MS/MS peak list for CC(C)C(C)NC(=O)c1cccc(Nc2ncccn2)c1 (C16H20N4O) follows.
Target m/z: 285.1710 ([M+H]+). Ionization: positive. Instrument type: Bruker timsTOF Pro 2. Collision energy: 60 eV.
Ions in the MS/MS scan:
major, over 30%	170.0718 [C10H8N3+]; 143.0608 [C9H7N2+]
moderate, 5 to 30%	93.0572 [C6H7N+]; 77.0385 [C6H5+]; 172.0873 [C10H10N3+]; 92.0494 [C6H6N+]; 130.0654 [C9H8N+]; 102.0337 [C7H4N+]; 169.0637; 116.0499 [C8H6N+]; 79.0290 [C4H3N2+]; 144.0586; 142.0525 [C9H6N2+]; 145.0763 [C9H9N2+]
Ion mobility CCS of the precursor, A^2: 175.1
